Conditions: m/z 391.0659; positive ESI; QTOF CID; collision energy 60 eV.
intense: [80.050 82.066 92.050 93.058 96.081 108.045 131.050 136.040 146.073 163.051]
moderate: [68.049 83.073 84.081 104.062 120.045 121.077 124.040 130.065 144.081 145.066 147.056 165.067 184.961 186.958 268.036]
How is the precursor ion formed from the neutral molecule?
[M+H]+
From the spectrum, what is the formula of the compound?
C18H19BrN2O3
What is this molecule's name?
2-{[4-(3-bromophenoxy)piperidin-1-yl]methyl}pyridine-3-carboxylic acid
Connectivity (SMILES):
O=C(O)c1cccnc1CN1CCC(Oc2cccc(Br)c2)CC1
